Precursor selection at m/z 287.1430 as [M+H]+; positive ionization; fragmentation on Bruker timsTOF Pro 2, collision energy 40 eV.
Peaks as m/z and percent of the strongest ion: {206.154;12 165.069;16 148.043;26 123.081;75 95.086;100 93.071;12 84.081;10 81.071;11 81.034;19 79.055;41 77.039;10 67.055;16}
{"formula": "C13H22N2O3S", "smiles": "NS(=O)(=O)CC1CCCN1C(=O)C1C2CCCCC21"}
